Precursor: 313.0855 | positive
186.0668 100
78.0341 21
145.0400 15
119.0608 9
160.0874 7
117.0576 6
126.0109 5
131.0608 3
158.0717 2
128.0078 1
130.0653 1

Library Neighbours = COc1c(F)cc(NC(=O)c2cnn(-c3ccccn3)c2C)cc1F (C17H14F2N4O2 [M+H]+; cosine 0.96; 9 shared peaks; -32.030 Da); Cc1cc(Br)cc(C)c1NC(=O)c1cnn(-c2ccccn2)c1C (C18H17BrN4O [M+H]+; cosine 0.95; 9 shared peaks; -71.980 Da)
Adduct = [M+H]+
Formula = C16H13ClN4O
Precursor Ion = C16H14ClN4O+
Name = N-(2-chlorophenyl)-5-methyl-1-(pyridin-2-yl)-1H-pyrazole-4-carboxamide
Smiles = c1ccc(Cl)c(NC(=O)c2cnn(-c3ccccn3)c2C)c1
Instrument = Bruker timsTOF Pro 2
Collision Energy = 40 eV
Ccs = 174.8
